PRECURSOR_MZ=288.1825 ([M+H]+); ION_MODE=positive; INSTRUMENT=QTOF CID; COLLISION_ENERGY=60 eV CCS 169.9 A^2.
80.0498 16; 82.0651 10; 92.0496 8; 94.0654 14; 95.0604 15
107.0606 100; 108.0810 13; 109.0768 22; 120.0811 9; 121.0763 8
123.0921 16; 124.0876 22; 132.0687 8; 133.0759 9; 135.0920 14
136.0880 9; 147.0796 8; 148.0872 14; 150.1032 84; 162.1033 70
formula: C15H21N5O
fragments: 162.1033 C9H12N3+; 150.1032 C8H12N3+; 124.0876 C6H10N3+; 109.0768 C6H9N2+; 107.0606 C6H7N2+
groups: pyrazole; pyrimidine
smiles: c1(C)cc(C)nc(NC2CCOC(c3ccnn3C)C2)n1
